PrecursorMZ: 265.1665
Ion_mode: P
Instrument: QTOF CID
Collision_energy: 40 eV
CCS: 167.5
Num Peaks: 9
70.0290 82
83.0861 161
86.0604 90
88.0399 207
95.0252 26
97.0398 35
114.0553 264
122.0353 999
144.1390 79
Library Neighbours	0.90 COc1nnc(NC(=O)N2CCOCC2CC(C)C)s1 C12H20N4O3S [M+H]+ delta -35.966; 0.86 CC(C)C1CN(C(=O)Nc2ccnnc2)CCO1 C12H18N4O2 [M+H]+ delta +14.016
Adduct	[M+H]+
Candidate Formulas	C10H21FN4O3 (-2.1 ppm), C13H20N4O2 (+2.3 ppm), C11H25N2O3P (-4.0 ppm), C13H28OS2 (+4.0 ppm), C8H21ClN8 (+5.5 ppm); 7 CHNOPSFCl formulas within 10 ppm
Formula	C13H20N4O2
Precursor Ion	C13H21N4O2+
Rdbe	6
Smiles	CC(C)CC1COCCN1C(=O)Nc1ccnnc1
